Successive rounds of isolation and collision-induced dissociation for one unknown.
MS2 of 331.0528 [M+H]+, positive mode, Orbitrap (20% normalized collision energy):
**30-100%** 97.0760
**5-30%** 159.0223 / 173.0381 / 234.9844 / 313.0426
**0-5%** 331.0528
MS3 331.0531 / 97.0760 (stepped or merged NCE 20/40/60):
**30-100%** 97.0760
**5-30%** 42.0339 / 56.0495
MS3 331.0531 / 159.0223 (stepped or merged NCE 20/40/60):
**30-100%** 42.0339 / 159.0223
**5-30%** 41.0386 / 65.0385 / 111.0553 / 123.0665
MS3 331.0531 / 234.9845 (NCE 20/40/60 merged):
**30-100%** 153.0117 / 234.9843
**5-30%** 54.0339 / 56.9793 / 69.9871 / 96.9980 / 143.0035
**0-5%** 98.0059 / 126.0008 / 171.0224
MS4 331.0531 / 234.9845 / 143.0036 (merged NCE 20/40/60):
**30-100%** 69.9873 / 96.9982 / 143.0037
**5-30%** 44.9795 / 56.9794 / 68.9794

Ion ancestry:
C11H15N4O4S2+, minus C6H6N2O4S2 gives C5H9N2+
C11H15N4O4S2+, minus C6H8N2O2S gives C5H7N2O2S+
C11H15N4O4S2+, minus C5H8N2 gives C6H7N2O4S2+, minus CH2NO2S gives C5H5NO2S+
FORMULA: C11H14N4O4S2
SMILES: Cc1n[nH]c(C)c1S(=O)(=O)NCCc1nc(C(=O)O)cs1
